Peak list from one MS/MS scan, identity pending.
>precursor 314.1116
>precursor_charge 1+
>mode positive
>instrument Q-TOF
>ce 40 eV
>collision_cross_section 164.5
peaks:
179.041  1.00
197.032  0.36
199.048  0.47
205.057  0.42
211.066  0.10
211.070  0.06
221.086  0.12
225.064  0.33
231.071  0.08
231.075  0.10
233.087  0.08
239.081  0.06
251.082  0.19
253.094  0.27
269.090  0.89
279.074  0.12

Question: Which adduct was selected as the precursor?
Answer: [M+H]+
Question: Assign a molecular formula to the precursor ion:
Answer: C14H15F3N3O2+
Question: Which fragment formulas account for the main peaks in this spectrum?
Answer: 269.090 C13H12F3N2O+; 253.094 C13H12F3N2+; 251.082 C13H10F3N2+; 225.064 C11H8F3N2+; 205.057 C11H7F2N2+; 199.048 C9H6F3N2+; 197.032 C9H4F3N2+; 179.041 C9H5F2N2+
Question: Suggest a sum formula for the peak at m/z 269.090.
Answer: C13H12F3N2O+
Question: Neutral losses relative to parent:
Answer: CH3NO (formamide (or NH3 + CO)) to 269.090
Question: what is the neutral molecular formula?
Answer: C14H14F3N3O2
Question: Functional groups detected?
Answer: amide; alcohol; aniline nitrogen; nitrile; benzene ring; piperidine; trifluoromethyl
Question: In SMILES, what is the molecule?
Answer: N#Cc1ccc(C(F)(F)F)c(N2CCCC(O)(C(N)=O)C2)c1
